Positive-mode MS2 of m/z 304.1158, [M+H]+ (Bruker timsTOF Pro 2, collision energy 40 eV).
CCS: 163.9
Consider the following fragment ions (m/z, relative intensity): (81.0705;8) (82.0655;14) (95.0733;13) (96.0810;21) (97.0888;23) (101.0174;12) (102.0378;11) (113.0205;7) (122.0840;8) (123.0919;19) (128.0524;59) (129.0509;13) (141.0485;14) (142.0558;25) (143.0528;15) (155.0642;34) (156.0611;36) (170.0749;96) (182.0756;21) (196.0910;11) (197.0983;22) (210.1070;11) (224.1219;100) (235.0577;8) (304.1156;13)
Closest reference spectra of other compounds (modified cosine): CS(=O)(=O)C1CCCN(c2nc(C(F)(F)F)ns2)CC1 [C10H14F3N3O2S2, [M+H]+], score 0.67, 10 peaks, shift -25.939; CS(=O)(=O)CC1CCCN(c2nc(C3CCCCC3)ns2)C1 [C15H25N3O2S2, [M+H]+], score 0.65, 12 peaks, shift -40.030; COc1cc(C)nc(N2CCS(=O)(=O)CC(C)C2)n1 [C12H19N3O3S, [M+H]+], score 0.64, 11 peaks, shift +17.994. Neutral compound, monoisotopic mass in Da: 303.1075. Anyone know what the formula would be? C12H21N3O2S2. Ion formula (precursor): C12H22N3O2S2+. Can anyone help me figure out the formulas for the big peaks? 224.1219 C11H18N3S+; 170.0749 C7H12N3S+; 155.0642 C7H11N2S+; 128.0524 C6H10NS+; 97.0888 C6H11N+. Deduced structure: CCCc1nsc(N2CCCC(S(C)(=O)=O)CC2)n1. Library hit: 4-methanesulfonyl-1-(3-propyl-1,2,4-thiadiazol-5-yl)azepane.
